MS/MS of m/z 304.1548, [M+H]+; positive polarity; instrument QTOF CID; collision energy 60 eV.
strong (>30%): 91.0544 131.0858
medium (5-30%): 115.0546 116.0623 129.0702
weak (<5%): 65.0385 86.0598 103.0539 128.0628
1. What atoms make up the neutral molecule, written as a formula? C17H21NO4
2. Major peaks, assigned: 131.0858 C10H11+; 129.0702 C10H9+; 116.0623 C9H8+; 115.0546 C9H7+; 91.0544 C7H7+
3. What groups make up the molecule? ester; amide; alcohol; methoxy; benzene ring
4. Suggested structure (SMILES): COC(=O)C1(NC(=O)C2CCCc3ccccc32)CC(O)C1
5. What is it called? methyl (1s,3s)-3-hydroxy-1-(1,2,3,4-tetrahydronaphthalene-1-amido)cyclobutane-1-carboxylate
